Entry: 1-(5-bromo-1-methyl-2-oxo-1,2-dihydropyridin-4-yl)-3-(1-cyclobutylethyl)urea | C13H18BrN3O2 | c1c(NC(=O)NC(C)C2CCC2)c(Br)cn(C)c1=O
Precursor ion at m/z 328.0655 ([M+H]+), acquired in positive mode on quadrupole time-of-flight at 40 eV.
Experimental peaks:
strong [30-100%]: 202.982 [C6H8BrN2O+]
medium [5-30%]: 124.064 [C6H8N2O+], 228.961 [C7H6BrN2O2+]
weak [0-5%]: 96.069 [C5H8N2+], 161.956
Ion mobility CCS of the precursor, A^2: 173.0
